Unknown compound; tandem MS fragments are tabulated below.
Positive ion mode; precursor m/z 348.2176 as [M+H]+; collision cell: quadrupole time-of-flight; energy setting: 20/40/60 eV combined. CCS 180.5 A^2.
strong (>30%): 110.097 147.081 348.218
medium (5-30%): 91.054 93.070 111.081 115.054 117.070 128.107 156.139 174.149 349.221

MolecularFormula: C20H29NO4
Write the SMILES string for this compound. CCOC1CC(CO)(NC(=O)C2CCc3ccc(OC)cc32)C1(C)C
